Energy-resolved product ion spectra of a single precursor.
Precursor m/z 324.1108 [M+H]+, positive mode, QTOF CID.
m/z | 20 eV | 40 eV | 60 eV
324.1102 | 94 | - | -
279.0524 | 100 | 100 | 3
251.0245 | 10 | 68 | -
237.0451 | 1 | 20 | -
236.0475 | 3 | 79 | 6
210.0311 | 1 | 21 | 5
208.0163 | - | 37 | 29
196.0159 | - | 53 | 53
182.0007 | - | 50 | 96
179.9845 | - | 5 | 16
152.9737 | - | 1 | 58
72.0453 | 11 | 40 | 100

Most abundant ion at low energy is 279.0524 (C9H10F3N4OS+); at high energy it is 72.0453 (C3H6NO+).
Fragment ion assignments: 279.0524 C9H10F3N4OS+; 236.0475 C8H9F3N3S+; 210.0311 C6H7F3N3S+; 208.0163 C6H5F3N3S+; 196.0159 C5H5F3N3S+; 182.0007 C4H3F3N3S+; 179.9845 C4HF3N3S+; 152.9737 C3F3N2S+. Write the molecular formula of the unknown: C11H16F3N5OS. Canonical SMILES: CN(C)C(=O)N1CCCN(c2nnc(C(F)(F)F)s2)CC1. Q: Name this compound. N,N-dimethyl-4-[5-(trifluoromethyl)-1,3,4-thiadiazol-2-yl]-1,4-diazepane-1-carboxamide.
